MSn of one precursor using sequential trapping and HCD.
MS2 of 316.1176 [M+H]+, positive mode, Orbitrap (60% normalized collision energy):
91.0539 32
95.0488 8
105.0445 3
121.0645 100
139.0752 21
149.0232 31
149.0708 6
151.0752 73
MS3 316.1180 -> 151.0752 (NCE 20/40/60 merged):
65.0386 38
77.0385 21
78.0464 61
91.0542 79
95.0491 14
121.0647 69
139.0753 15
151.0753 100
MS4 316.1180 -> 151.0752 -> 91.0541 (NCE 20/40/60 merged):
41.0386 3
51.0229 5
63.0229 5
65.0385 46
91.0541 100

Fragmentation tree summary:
C17H18NO5+ -(C8H7NO3)-> C9H11O2+ -(C2H4O2)-> C7H7+
Which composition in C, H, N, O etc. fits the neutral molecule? C17H17NO5. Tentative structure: COc1ccc(CNC(=O)c2ccc3c(c2)OCO3)c(OC)c1.
